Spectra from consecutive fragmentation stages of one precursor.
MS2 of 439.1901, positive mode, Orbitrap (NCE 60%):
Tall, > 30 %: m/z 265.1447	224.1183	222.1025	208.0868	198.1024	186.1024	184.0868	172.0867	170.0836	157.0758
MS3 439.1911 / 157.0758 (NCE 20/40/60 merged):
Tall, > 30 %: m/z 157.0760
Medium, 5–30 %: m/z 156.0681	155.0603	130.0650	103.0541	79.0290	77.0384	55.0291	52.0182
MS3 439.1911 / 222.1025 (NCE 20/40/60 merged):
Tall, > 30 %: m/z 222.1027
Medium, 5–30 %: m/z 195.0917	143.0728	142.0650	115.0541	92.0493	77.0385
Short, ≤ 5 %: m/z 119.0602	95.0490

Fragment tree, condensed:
C22H27N6O2S+, minus C12H18N4O2S gives C10H9N2+
C22H27N6O2S+, minus C8H15N3O2S gives C14H12N3+
Which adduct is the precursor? [M+H]+. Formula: C22H26N6O2S. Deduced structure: CCn1cc(S(=O)(=O)N2CC3CN(c4ccc(-c5ccccc5)nn4)CC3C2)nc1C.
